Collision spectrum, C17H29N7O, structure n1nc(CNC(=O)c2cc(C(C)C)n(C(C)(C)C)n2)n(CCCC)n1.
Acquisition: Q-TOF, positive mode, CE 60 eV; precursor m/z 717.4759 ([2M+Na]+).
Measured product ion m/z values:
strong (>30%): 244.1431 370.2333
medium (5-30%): 188.0799 271.1518 286.1633 314.1704
weak (<5%): 342.2256
Ion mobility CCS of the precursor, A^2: 285.4
